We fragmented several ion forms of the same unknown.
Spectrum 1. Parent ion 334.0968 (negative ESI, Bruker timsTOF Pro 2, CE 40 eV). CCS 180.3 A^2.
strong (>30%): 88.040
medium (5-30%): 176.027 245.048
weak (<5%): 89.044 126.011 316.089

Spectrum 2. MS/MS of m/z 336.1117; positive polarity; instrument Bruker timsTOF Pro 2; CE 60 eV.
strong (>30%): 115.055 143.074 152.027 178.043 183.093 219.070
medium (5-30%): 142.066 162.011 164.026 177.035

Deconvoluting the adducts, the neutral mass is 335.1041 from 334.0968 as [M-H]-; 335.1044 from 336.1117 as [M+H]+.
Formula	C16H18ClN3O3
Fragments	from the [M+H]+ precursor, 219.070 C12H12ClN2+, 183.093 C12H11N2+
Smiles	Cc1nn(-c2ccc(Cl)cc2)c(C)c1CC(=O)N(C)CC(=O)O
